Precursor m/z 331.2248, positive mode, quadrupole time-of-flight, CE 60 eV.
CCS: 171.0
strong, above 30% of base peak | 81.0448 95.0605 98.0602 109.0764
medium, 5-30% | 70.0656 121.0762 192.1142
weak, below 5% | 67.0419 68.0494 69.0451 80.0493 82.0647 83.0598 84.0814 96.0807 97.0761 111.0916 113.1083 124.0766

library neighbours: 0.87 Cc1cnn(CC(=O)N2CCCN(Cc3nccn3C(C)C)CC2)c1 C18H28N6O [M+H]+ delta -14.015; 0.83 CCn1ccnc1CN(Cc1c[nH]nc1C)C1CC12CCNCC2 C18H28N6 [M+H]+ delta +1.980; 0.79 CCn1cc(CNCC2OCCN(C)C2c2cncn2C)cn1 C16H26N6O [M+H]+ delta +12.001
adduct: [M+H]+
formula: C17H26N6O
fragments: 109.0764 C6H9N2+; 95.0605 C5H7N2+; 81.0448 C4H5N2+
groups: amide, tertiary amine, imidazole, pyrazole
name: 1-{4-[(1-ethyl-1H-imidazol-2-yl)methyl]-1,4-diazepan-1-yl}-2-(1H-pyrazol-1-yl)propan-1-one
smiles: C1CCN(C(=O)C(C)n2cccn2)CCN1Cc1nccn1CC
